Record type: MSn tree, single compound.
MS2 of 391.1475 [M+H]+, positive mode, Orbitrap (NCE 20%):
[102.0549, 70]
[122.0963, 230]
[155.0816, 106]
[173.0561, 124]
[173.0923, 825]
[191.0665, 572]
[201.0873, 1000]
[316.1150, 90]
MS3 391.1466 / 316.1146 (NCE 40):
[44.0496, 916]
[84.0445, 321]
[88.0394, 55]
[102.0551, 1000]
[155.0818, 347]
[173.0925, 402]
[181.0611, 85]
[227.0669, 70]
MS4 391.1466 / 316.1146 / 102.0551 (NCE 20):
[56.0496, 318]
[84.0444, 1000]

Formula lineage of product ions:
C14H23N4O9+, minus C2H5NO2 gives C12H18N3O7+, minus C8H10N2O5 gives C4H8NO2+
{"formula": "C14H22N4O9", "name": "Epitalon", "smiles": "CC(N)C(=O)NC(CCC(=O)O)C(=O)NC(CC(=O)O)C(=O)NCC(=O)O"}
